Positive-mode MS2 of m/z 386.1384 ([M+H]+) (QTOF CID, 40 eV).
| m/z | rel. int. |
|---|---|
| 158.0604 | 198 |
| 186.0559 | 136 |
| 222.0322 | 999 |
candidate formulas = C19H20ClN5O2 (+1.5 ppm), C17H24FN3O2S2 (+4.5 ppm), C15H26Cl2FN3O3 (-6.2 ppm), C10H21FN7O6P (+9.4 ppm), C12H25FN5O4PS (-9.8 ppm); 114 CHNOPSFCl formulas within 10 ppm
formula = C19H20ClN5O2
fragments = 222.0322 C11H9ClNO2+, 186.0559 C11H8NO2+, 158.0604 C10H8NO+
rdbe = 12
smiles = O=C(c1ccc(Cl)c(N2CCCC2=O)c1)N1CCN(c2cnccn2)CC1
